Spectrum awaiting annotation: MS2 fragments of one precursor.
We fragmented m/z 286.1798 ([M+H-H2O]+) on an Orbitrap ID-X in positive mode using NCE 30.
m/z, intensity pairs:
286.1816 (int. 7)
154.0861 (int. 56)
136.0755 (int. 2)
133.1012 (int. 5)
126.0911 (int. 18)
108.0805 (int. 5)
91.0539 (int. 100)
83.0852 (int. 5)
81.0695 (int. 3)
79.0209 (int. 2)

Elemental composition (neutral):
C18H25NO3
Proposed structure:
CC(CCc1ccccc1)NC(=O)C1CCCCC1C(=O)O
